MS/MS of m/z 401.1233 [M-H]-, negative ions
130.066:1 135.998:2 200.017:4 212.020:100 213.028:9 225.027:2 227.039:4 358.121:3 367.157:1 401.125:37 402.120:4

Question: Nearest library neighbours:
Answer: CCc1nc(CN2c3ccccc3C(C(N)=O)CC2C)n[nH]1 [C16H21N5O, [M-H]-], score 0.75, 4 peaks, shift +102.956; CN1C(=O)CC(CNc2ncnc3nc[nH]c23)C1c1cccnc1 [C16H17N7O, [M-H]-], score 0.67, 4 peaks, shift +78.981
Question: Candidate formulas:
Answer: C20H17F3N4O2 (+0.5 ppm), C21H22O8 (-2.2 ppm), C12H24F2N6O3S2 (-3.4 ppm); 170 CHNOPSFCl formulas within 10 ppm
Question: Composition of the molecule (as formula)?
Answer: C20H17F3N4O2
Question: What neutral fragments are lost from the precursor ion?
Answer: CHNO (isocyanic acid) to 358.121
Question: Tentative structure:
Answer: NC(=O)C1(c2ccccc2)CCN(Cc2nc(-c3cc(F)c(F)c(F)c3)no2)C1
Question: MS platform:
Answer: Bruker timsTOF Pro 2
Question: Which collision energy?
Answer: 20/40/60 eV combined
Question: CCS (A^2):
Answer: 192.7
